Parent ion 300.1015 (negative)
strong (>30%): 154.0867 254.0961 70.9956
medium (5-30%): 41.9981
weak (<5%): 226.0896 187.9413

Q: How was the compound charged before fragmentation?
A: [M+HCOO]-
Q: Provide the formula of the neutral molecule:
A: C11H17N3O2S
Q: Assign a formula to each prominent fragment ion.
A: 254.0961 C11H16N3O2S-, 154.0867 C8H12NO2-, 41.9981 CNO-
Q: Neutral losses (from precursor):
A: CH2O2 (formic acid from the adduct) to 254.0961
Q: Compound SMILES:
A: Cc1nnsc1C(=O)NCC1(O)CCCCC1
Q: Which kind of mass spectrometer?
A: Orbitrap ID-X
Q: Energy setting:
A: NCE 20%
